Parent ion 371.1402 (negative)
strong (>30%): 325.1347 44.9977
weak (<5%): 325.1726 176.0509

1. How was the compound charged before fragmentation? [M+HCOO]-
2. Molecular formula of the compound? C19H19FN2O2
3. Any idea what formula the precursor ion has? C20H20FN2O4-
4. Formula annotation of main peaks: 325.1347 C19H18FN2O2-
5. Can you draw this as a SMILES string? c1cc(F)ccc1N1CC(NC(=O)CCc2ccccc2)CC1=O
6. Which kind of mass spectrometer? Orbitrap ID-X
7. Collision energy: 15% (normalized)
